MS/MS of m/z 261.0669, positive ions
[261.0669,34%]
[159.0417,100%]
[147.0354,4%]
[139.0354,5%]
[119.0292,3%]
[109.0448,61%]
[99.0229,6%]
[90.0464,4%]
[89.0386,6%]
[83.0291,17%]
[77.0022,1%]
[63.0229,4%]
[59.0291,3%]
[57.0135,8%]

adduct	[M+H]+
formula	C11H11F3N2S
smiles	FC(F)(F)c1ccc(CSC2=NCCN2)cc1
instrument	Orbitrap ID-X, MSn scans merged into one pseudo-MS2
collision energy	merged NCE 20/30/40/45/60
